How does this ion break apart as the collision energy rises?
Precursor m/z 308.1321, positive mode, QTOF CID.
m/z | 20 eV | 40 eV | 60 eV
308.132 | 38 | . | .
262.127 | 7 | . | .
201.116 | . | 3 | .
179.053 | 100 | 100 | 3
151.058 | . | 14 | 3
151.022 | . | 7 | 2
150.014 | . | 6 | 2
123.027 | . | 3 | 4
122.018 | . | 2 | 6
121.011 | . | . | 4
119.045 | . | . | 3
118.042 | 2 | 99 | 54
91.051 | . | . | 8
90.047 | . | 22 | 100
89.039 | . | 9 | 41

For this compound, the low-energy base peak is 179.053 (C10H11OS+) and the high-energy base peak is 90.047 (C7H6+).
Adduct: [M+H]+
Fragments: 179.053 C10H11OS+; 151.058 C9H11S+; 118.042 C8H6O+; 90.047 C7H6+; 89.039 C7H5+
Formula: C16H21NO3S
Smiles: CCSCc1ccc(C(=O)N2CCC(C)(C(=O)O)C2)cc1
